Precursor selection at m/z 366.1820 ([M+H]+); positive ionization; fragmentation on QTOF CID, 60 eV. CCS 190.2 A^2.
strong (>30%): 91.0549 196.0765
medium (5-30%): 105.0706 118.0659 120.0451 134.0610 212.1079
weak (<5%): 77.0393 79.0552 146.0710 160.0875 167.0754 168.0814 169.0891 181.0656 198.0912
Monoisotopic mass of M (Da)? 365.1739. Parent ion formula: C21H24N3O3+. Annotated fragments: 196.0765 C13H10NO+; 120.0451 C7H6NO+; 91.0549 C7H7+. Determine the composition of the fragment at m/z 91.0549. C7H7+. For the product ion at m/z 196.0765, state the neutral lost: C8H14N2O2. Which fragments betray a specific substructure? 77.0393 = phenyl. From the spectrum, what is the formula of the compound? C21H23N3O3. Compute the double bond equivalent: 12. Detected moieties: aniline nitrogen, benzene ring. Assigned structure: CN(Cc1noc(C2CCOCC2)n1)c1ccccc1Oc1ccccc1.
